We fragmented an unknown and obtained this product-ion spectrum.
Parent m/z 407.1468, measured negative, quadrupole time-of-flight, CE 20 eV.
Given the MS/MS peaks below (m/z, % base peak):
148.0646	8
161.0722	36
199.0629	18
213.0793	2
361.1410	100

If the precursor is [M+HCOO]-, then M = 407.1468 - 44.9982 = 362.1486 Da.
We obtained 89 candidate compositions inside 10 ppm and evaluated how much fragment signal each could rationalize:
C14H19ClN10 +0.9 ppm, 100%
C19H18N6O2 -1.5 ppm, 100%
C18H22N2O6 +2.2 ppm, 100%
C16H27O7P -2.3 ppm, 100%
C17H27ClO6 -2.8 ppm, 100%
Equal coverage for C19H18N6O2 and C14H19ClN10 in the MS/MS; the formula we report is C19H18N6O2 (-1.5 ppm, RDBE 14).
Peak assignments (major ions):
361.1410 C19H17N6O2-, loss of formic acid from the adduct (CH2O2)
199.0629 C10H7N4O-, loss of C10H12N2O3
161.0722 C9H9N2O-, loss of C11H10N4O3
Solution: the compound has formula C19H18N6O2 and SMILES n1(C)c(=O)c2ccccc2n2c(CNc3ccc(NC(C)=O)cc3)nnc12.
